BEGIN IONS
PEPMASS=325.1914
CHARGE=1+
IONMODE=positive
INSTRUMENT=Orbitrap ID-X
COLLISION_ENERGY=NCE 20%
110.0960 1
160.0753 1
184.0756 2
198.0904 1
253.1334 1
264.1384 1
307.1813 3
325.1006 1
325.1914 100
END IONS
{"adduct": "[M+H]+", "candidate_formulas": "C20H24N2O2 (+1.1 ppm), C15H27F3N2S (-1.8 ppm), C19H29ClO2 (-4.6 ppm); 14 CHNOPSFCl formulas within 5 ppm", "formula": "C20H24N2O2", "class": "Cinchona alkaloids", "np_class": "Alkaloids > Tryptophan alkaloids", "groups": "alcohol; methoxy; tertiary amine; benzene ring; pyridine; piperidine", "smiles": "C=CC1CN2CCC1CC2C(O)c1ccnc2ccc(OC)cc12", "reported_from": "Cinchona calisaya, Cinchona pubescens, Cinchona officinalis, Ciliosemina pedunculata and 1 more"}
